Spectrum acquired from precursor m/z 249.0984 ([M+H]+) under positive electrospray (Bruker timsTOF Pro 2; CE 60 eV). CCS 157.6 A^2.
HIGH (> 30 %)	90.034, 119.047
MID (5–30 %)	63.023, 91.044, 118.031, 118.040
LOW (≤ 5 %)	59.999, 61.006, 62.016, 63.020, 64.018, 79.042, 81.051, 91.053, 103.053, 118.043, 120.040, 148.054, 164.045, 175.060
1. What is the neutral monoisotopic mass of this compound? 248.0909
2. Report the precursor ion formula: C11H13N4O3+
3. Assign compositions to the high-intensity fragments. 175.060 C8H7N4O+; 118.040 C6H4N3+; 64.018 C4H2N+
4. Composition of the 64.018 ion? C4H2N+
5. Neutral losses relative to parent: C3H6O2 (C3H6O2 (methyl acetate or propionic acid)) to 175.060
6. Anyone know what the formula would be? C11H12N4O3
7. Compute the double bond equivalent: 8
8. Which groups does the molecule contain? carboxylic acid, amide, benzene ring
9. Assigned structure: CC(CNC(=O)c1ccc2[nH]nnc2c1)C(=O)O
